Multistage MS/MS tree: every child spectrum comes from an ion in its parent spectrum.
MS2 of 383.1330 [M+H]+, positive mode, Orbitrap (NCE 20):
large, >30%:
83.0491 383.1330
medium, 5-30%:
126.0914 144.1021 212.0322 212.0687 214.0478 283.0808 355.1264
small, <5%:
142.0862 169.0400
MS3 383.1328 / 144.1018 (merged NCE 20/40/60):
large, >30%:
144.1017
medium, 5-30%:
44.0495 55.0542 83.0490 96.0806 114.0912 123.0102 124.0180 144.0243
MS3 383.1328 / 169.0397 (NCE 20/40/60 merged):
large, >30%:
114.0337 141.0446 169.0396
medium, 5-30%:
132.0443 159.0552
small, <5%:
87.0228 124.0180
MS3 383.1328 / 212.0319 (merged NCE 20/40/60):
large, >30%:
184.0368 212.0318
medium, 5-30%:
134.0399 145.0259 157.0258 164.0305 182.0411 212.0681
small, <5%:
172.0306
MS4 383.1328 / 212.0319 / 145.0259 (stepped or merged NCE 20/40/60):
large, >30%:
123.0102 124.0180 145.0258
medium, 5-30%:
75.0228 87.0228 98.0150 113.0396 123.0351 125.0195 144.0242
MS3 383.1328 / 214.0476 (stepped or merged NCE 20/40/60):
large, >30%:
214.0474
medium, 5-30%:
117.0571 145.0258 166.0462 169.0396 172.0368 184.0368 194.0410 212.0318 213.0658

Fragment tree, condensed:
C17H18F3N4O3+, minus C10H4F3N3O gives C7H14NO2+
Q: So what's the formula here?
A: C17H17F3N4O3
Q: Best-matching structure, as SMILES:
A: C1OCCC12COCCN2C(=O)c1cn(-c2cccc(C(F)(F)F)c2)nn1
